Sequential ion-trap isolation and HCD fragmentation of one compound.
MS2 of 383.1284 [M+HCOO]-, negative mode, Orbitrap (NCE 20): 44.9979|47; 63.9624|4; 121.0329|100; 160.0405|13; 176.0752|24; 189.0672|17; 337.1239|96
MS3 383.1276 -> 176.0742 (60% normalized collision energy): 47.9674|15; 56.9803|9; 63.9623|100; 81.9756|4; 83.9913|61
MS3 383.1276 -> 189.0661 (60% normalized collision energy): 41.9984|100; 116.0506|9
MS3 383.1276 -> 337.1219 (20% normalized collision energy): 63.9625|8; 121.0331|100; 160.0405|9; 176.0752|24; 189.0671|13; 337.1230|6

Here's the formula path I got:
C17H23N2O6S- -(C10H9NO4)-> C7H14NO2S-
C17H23N2O6S- -(C7H14O4S)-> C10H9N2O2-
C17H23N2O6S- -(CH2O2)-> C16H21N2O4S-
Chemical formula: C16H22N2O4S. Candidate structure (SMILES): CC(C)CS(=O)(=O)C1CN(C(=O)CNC(=O)c2ccccc2)C1.
